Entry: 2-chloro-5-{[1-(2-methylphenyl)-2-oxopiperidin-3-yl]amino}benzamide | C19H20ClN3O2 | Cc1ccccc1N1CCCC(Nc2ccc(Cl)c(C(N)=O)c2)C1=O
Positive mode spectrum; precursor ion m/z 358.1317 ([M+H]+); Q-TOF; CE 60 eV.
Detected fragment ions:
strong (above 30% of base peak): 188.1078
medium (5-30%): 91.0548 / 99.0001 / 107.0736 / 117.0583 / 118.0658 / 120.0813 / 126.0112 / 130.0656 / 143.0734 / 144.0812 / 145.0886 / 146.0607 / 154.0061 / 160.1126 / 164.0268 / 173.0716 / 174.0922 / 181.0170 / 267.0693
